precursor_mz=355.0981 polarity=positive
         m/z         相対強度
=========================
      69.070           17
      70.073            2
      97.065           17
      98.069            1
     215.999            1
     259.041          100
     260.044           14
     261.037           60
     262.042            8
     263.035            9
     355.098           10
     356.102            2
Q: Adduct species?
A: [M+H]+
Q: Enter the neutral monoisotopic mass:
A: 354.0902
Q: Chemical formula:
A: C17H20Cl2N2O2
Q: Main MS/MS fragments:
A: 259.041 C11H13Cl2N2O+, 97.065 C6H9O+, 69.070 C5H9+
Q: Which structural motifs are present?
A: amide, benzene ring, piperazine, aryl chloride
Q: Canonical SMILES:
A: O=C(c1cc(Cl)cc(Cl)c1)N1CCN(C(=O)C2CCCC2)CC1
Q: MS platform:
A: Bruker timsTOF Pro 2
Q: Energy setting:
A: 20 eV
Q: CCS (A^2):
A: 190.0
